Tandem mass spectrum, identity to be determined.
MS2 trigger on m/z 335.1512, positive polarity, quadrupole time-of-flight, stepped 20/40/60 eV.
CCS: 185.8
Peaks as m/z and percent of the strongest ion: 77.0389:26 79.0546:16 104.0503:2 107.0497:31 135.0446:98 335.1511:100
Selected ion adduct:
[M+H]+
Which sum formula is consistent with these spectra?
C19H18N4O2
Which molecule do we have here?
2-methyl-5-{3-phenyl-5H,6H,7H,8H-[1,2,4]triazolo[4,3-a]pyrazine-7-carbonyl}phenol
Enter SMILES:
Cc1ccc(C(=O)N2CCn3c(nnc3-c3ccccc3)C2)cc1O
